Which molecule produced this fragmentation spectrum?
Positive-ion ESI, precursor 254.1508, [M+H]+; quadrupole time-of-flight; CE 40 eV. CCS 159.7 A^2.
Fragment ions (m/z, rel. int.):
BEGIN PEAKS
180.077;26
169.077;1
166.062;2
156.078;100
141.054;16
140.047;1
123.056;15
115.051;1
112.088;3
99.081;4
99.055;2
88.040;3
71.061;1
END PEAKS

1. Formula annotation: C12H19N3O3
2. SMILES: Cn1cc(NC(=O)CC(C)(C)C)c(=O)n(C)c1=O
3. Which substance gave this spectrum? N-(1,3-dimethyl-2,4-dioxo-1,2,3,4-tetrahydropyrimidin-5-yl)-3,3-dimethylbutanamide
